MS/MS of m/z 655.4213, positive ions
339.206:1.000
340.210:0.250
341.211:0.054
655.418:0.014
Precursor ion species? [2M+Na]+
Neutral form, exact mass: 316.2151
Give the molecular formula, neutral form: C19H28N2O2
MS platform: Bruker timsTOF Pro 2
Energy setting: 20/40/60 eV combined
Collision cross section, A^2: 262.1
